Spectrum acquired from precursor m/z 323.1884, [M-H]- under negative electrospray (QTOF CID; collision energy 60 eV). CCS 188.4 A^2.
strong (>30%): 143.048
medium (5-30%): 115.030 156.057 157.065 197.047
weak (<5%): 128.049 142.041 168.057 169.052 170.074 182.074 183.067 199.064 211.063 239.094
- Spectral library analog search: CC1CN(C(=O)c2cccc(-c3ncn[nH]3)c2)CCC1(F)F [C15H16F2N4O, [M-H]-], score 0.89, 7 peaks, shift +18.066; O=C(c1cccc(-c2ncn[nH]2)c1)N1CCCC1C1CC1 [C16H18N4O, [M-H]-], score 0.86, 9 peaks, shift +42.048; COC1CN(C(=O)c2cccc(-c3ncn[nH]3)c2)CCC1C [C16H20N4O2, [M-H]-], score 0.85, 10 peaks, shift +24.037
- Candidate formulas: C19H24N4O (+2.1 ppm), C15H32O5S (-4.2 ppm), C18H28O5 (+6.2 ppm), C17H34Cl2O (-9.2 ppm); 24 CHNOPSFCl formulas within 10 ppm
- Write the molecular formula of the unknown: C19H24N4O
- Assign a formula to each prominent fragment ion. 239.094 C13H11N4O-, 211.063 C11H7N4O-, 197.047 C10H5N4O-, 169.052 C9H5N4-, 157.065 C11H9O-, 156.057 C9H6N3-, 142.041 C8H4N3-
- What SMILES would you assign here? C(=O)(c1cccc(-c2ncn[nH]2)c1)N(CC1CCCCC1)C1CC1
